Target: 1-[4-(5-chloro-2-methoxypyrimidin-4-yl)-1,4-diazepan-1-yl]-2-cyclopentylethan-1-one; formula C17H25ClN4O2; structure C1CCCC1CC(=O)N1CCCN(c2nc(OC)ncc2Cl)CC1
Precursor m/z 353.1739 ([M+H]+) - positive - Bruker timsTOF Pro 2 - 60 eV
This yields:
m/z 172.0280; 100 / 186.0441; 52 / 200.0597; 39 / 143.0015; 35 / 158.0123; 22 / 159.0326; 16 / 83.0861; 14 / 160.0286; 14.
Ion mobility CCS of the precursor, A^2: 177.1
